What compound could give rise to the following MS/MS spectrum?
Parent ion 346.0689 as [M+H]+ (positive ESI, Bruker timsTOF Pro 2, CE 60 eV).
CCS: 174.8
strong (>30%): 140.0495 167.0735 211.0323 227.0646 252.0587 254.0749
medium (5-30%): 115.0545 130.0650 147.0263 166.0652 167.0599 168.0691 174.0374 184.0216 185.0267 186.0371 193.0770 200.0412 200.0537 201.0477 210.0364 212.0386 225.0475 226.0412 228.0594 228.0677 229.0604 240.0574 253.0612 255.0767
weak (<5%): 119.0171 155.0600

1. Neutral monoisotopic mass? 345.0606
2. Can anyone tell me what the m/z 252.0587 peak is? C14H10N3S+
3. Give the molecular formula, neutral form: C16H15N3O2S2
4. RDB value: 11
5. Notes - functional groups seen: aniline nitrogen; benzene ring; thiophene; pyrimidine
6. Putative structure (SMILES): O=S1(=O)CCC(Nc2ncnc3scc(-c4ccccc4)c23)C1
